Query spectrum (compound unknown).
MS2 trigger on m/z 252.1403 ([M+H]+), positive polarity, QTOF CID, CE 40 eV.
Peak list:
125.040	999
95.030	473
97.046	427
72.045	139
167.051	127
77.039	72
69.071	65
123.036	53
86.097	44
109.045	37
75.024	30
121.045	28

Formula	C14H18FNO2
Smiles	O=C(CCOc1ccc(F)cc1)NC1CCCC1
